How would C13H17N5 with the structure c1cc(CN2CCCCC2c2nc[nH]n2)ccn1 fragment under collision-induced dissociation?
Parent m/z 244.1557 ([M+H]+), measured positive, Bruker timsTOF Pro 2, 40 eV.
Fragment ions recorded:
(82.0662, 0.02)|(92.0500, 0.39)|(147.0925, 0.10)|(175.1235, 1.00)
Ion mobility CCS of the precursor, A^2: 155.9
